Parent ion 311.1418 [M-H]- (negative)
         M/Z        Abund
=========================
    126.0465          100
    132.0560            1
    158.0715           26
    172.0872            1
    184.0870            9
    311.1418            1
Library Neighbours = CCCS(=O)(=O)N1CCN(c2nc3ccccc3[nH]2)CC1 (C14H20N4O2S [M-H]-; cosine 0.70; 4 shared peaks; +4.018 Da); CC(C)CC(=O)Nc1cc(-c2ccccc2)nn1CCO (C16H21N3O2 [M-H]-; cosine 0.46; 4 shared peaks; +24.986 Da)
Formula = C16H17FN6
Smiles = Cc1ncnc(N2CCN(c3nc4ccccc4[nH]3)CC2)c1F
Instrument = Orbitrap ID-X
Collision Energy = NCE 45%
